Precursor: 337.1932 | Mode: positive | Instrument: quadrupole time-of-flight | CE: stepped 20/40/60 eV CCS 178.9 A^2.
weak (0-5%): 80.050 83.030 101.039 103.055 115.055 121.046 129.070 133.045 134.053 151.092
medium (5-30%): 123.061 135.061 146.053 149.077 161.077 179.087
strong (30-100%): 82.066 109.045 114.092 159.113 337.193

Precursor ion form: [M+H]+. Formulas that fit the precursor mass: C20H29ClO2 (+0.9 ppm), C18H25FN2O3 (+3.0 ppm), C10H24N8O5 (-3.1 ppm), C21H24N2O2 (+6.4 ppm), C15H26F6O (-8.5 ppm); 33 CHNOPSFCl formulas within 10 ppm. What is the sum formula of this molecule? C18H25FN2O3. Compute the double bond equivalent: 7. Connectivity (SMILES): COC1CC(C(=O)NC2(c3cccc(F)c3)CCOCC2)N(C)C1.
